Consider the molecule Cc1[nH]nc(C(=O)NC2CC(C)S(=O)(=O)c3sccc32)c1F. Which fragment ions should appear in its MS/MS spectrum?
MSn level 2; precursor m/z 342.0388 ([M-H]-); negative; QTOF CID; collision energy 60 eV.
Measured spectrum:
m/z;intensidad
82.997;1000
99.037;858
120.002;77
63.962;36
91.055;29
146.958;26
